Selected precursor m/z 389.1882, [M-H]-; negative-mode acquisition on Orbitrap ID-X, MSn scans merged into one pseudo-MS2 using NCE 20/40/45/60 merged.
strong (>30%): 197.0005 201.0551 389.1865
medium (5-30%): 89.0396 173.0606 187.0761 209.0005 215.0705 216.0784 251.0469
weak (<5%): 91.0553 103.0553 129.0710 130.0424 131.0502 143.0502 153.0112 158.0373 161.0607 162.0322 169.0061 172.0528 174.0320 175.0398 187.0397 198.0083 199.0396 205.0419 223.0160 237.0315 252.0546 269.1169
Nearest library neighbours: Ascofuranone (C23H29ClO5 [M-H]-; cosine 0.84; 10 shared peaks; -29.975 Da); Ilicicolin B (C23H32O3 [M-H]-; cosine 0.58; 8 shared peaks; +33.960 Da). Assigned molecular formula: C23H31ClO3. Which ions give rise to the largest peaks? 251.0469 C13H12ClO3-; 216.0784 C13H12O3-; 215.0705 C13H11O3-; 201.0551 C12H9O3-; 197.0005 C9H6ClO3-; 187.0761 C12H11O2-; 173.0606 C11H9O2-; 131.0502 C9H7O-. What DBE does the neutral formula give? 8. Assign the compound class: Prenol lipids / Sesquiterpenoids. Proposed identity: Ilicicolin A. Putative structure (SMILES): CC(C)=CCCC(C)=CCCC(C)=CCc1c(O)c(Cl)c(C)c(C=O)c1O.
